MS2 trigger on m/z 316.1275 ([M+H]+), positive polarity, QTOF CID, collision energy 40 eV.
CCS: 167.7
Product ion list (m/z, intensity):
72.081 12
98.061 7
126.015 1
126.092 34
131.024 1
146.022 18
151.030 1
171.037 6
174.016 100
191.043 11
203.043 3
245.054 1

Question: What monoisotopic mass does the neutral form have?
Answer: 315.1195
Question: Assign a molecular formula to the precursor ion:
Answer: C14H17F3N3O2+
Question: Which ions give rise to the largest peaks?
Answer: 174.016 C7H3F3NO+; 146.022 C6H3F3N+; 126.092 C7H12NO+
Question: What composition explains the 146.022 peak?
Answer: C6H3F3N+
Question: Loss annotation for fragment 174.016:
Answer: C7H14N2O
Question: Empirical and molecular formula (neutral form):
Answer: C14H16F3N3O2
Question: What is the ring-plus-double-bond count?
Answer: 7
Question: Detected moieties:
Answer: amide; pyridine; pyrrolidine; trifluoromethyl
Question: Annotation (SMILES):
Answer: O=C(NCCC(=O)N1CCCC1)c1cnccc1C(F)(F)F
